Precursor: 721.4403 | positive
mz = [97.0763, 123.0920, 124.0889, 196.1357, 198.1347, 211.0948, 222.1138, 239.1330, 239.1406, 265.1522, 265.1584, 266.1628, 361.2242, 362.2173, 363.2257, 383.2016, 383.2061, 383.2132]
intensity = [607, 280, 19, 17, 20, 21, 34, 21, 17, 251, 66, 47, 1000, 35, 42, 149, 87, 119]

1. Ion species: [2M+H]+
2. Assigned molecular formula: C19H28N4O3
3. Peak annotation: 361.2242 C19H29N4O3+, 222.1138 C12H16NO3+, 123.0920 C7H11N2+, 97.0763 C5H9N2+
4. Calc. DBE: 8
5. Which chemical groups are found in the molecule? methoxy, urea, benzene ring, pyrazole
6. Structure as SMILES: COc1ccc(CCCNC(=O)NC(C)c2cnn(C)c2C)cc1OC
7. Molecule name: 1-[3-(3,4-dimethoxyphenyl)propyl]-3-[1-(1,5-dimethyl-1H-pyrazol-4-yl)ethyl]urea
8. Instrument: Bruker timsTOF Pro 2
9. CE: 40 eV
10. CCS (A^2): 260.2
